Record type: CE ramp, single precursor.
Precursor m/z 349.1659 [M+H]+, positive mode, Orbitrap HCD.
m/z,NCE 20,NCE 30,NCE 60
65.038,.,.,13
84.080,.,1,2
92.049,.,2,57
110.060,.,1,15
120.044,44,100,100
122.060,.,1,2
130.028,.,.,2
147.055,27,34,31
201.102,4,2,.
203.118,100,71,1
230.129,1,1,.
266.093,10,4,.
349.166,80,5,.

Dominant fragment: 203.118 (C12H15N2O+) at low energy, 120.044 (C7H6NO+) at high energy.
1. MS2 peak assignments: 203.118 C12H15N2O+; 147.055 C8H7N2O+; 120.044 C7H6NO+; 110.060 C6H8NO+; 92.049 C6H6N+; 65.038 C5H5+
2. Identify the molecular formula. C20H20N4O2
3. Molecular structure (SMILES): Cc1ccncc1C(=O)N1CCC(n2cnc3ccccc3c2=O)CC1
